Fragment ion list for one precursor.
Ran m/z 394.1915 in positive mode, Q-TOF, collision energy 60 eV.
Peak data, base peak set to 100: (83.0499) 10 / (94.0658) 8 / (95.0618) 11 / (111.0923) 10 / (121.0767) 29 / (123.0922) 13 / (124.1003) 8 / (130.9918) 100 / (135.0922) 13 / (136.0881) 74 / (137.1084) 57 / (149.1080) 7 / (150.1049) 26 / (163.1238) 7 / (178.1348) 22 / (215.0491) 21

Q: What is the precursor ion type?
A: [M+H]+
Q: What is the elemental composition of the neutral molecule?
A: C18H27N5O3S
Q: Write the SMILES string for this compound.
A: O=S(=O)(c1cnn(C2CCOCC2)c1)N1CCCC1c1c(C)nn(C)c1C
